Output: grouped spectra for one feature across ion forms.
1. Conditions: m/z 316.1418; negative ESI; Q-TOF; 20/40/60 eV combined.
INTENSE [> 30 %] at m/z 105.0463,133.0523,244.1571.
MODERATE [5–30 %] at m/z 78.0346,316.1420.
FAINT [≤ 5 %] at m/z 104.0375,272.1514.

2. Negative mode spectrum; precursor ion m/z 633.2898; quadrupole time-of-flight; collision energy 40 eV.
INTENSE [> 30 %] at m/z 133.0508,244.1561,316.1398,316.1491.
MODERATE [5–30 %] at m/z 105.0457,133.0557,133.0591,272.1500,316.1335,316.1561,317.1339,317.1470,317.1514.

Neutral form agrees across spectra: 317.1491 from 316.1418 as [M-H]-, 317.1485 from 633.2898 as [2M-H]-.
Formula	C15H19N5O3
Fragments	from the [2M-H]- precursor, 316.1398 C15H18N5O3-; 244.1561 C13H18N5-
Smiles	Cn1nnc2c(C(=O)N(CC(=O)O)C3CCCCC3)ccnc21
